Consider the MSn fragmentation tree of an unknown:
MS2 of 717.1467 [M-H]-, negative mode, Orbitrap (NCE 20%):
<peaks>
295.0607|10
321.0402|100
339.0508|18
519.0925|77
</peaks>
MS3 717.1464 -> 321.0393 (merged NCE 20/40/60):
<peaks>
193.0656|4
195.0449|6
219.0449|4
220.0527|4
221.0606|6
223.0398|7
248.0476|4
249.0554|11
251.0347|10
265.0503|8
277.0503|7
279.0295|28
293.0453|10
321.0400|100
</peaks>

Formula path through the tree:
C36H29O16- -(C18H20O10)-> C18H9O6-
1. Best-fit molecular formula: C36H30O16
2. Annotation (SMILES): O=C(C=Cc1ccc(O)c(O)c1C(=Cc1ccc(O)c(O)c1)C(=O)OC(Cc1ccc(O)c(O)c1)C(=O)O)OC(Cc1ccc(O)c(O)c1)C(=O)O
3. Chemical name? Salvianolic acid E
